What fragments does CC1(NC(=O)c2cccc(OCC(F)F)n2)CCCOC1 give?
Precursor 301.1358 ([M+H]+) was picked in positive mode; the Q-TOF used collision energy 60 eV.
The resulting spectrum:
93.022 999, 94.029 572 (C5H4NO+), 158.042 556 (C7H6F2NO+), 110.040 80 (C6H5FN+), 66.034 70 (C4H4N+), 103.029 59 (C6H3N2+), 83.030 50 (C2H5F2O+), 176.052 46, 84.025 40, 121.040 38, 79.055 35, 99.081 33 (C6H11O+)
CCS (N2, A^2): 162.1
